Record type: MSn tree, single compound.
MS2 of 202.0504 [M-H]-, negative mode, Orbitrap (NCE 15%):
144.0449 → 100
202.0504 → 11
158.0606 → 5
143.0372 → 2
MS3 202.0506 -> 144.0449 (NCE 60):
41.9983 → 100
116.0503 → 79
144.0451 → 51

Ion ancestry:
C11H8NO3- -(C2H2O2)-> C9H6NO-
formula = C11H9NO3
smiles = OC(=O)c1cc(OC)nc2ccccc12
